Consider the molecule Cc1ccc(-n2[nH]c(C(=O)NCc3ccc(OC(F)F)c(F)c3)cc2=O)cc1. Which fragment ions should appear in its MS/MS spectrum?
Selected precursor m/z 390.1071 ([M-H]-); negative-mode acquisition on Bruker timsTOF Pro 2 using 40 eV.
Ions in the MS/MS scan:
65.999 4 C3NO-
130.066 73
131.061 100 C8H7N2-
173.072 23 C10H9N2O-
201.066 4 C11H9N2O2-
390.107 17 C19H15F3N3O3-
